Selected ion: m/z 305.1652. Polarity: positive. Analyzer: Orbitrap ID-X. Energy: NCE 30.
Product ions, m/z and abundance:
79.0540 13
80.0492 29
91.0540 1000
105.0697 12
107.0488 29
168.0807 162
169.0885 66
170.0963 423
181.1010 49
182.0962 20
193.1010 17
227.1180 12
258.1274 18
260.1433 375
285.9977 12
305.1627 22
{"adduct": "[M+H]+", "formula": "C20H20N2O", "groups": "amide; benzene ring", "name": "N-benzyl-3-phenyl-2-(1H-pyrrol-1-yl)propanamide", "smiles": "O=C(NCc1ccccc1)C(Cc1ccccc1)n1cccc1"}
